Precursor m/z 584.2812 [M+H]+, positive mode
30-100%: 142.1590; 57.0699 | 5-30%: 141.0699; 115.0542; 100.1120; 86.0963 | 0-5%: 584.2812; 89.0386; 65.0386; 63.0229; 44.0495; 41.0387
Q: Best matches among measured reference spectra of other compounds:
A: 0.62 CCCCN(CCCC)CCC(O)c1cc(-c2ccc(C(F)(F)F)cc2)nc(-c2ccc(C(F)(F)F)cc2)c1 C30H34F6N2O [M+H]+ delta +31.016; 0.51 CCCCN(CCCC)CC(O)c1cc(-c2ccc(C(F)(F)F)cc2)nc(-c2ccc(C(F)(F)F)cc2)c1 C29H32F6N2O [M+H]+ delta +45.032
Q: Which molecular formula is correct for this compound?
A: C33H43Cl2N3O2
Q: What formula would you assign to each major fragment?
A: 142.1590 C9H20N+, 141.0699 C11H9+, 57.0699 C4H9+
Q: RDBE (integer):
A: 13
Q: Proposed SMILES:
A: CC(C)CN(CC(=O)N1CCN(CC(OCc2ccc3ccccc3c2)c2ccc(Cl)cc2Cl)CC1)CC(C)C
Q: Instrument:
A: Orbitrap ID-X, MSn scans merged into one pseudo-MS2
Q: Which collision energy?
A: NCE 20/40/45/60 merged
